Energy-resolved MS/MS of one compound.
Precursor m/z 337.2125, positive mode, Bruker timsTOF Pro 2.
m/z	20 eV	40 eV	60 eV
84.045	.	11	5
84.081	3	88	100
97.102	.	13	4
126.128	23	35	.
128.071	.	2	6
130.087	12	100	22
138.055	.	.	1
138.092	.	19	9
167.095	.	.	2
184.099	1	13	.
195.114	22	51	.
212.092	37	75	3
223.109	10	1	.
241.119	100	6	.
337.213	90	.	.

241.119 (C11H17N2O4+) rules the low-energy spectrum, and 84.081 (C5H10N+) rules the high-energy one.
Precursor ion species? [M+H]+
List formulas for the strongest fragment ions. 241.119 C11H17N2O4+; 212.092 C10H14NO4+; 195.114 C10H15N2O2+; 184.099 C9H14NO3+; 138.092 C8H12NO+; 130.087 C6H12NO2+; 126.128 C8H16N+; 97.102 C7H13+
Based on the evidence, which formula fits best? C18H28N2O4
Putative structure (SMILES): O=C(O)C1CCCCN1C(=O)C1CC(=O)N(C2CCCCCC2)C1
